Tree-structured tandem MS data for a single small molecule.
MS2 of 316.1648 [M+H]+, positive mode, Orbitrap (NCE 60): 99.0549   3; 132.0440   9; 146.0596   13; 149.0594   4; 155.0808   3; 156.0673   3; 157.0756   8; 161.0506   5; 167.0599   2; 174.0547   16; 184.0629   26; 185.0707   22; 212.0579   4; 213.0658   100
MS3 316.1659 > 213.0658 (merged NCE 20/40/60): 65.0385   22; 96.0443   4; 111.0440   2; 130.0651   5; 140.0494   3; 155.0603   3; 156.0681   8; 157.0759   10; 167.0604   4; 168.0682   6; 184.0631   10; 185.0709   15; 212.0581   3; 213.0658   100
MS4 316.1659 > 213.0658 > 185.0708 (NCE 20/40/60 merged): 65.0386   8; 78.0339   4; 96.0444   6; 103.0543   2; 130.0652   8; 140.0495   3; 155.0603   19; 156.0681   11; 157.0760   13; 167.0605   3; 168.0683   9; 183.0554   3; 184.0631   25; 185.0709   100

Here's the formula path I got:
C17H22N3O3+ -(C5H13NO)-> C12H9N2O2+ -(CO)-> C11H9N2O+
Neutral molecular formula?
C17H21N3O3
Structure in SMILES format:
CCOc1ccc(Nc2ncccc2C(=O)NCC(C)O)cc1
